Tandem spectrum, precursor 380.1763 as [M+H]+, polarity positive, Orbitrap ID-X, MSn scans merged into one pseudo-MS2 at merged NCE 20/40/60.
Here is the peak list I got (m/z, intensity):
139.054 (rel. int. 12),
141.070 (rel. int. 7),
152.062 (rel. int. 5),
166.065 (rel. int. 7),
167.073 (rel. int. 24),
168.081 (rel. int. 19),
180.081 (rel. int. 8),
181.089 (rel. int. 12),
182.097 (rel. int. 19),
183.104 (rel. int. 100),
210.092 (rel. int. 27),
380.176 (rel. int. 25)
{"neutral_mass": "379.1685", "fragments": "210.092 C14H12NO+, 183.104 C13H13N+, 182.097 C13H12N+, 168.081 C12H10N+, 167.073 C12H9N+", "formula": "C25H21N3O", "rdbe": "17", "class": "Phenylpyridines", "name": "Wnt-C59", "smiles": "Cc1cc(-c2ccc(CC(=O)Nc3ccc(-c4cccnc4)cc3)cc2)ccn1"}
